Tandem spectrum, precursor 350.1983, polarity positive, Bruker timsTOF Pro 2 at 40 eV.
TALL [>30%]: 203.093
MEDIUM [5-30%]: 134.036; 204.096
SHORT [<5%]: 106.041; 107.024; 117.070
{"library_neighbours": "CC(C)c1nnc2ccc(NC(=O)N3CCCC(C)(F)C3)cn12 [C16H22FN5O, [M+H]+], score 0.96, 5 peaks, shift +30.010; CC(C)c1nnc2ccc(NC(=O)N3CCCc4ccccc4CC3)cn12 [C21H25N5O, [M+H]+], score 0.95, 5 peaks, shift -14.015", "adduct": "[M+H]+", "neutral_mass": "349.1903", "formula": "C20H23N5O", "groups": "urea; benzene ring; pyridine", "smiles": "CC(C)c1nnc2ccc(NC(=O)N(C)C3CCc4ccccc43)cn12"}
